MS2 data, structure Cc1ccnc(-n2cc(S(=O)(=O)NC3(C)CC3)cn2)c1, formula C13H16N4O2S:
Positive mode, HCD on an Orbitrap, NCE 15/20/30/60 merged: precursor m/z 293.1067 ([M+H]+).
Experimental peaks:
dominant, >30%: [108.0679,293.1069 [C13H17N4O2S+]]
intermediate, 5-30%: [81.0570,110.0598,119.0602,158.0712 [C9H8N3+],159.0791 [C9H9N3+],222.0333 [C9H8N3O2S+]]
